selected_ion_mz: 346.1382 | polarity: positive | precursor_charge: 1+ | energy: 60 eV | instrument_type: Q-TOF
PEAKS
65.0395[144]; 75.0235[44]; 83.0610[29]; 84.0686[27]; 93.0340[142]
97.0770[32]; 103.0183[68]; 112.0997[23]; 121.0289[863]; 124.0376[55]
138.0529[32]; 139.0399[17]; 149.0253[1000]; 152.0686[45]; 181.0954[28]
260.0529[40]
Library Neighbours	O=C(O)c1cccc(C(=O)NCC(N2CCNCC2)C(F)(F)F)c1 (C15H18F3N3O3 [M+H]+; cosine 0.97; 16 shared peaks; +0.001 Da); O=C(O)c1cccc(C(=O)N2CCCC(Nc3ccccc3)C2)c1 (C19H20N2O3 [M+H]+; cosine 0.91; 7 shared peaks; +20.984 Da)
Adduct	[M+H]+
Candidate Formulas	C11H28N3O3PS2 (-0.1 ppm), C15H18F3N3O3 (+2.6 ppm), C11H25Cl2N5O3 (-7.3 ppm), C12H20ClF4N5 (-9.9 ppm); 67 CHNOPSFCl formulas within 10 ppm
Formula	C15H18F3N3O3
Smiles	O=C(O)c1ccc(C(=O)NCC(N2CCNCC2)C(F)(F)F)cc1
